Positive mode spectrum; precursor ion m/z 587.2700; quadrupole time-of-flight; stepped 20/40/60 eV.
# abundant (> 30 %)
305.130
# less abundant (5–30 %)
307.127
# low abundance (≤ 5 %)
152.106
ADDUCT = [2M+Na]+
NEUTRAL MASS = 282.1402
FORMULA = C14H22N2O2S
SMILES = Cc1ccsc1CNC(=O)NC1CCCCC1CO
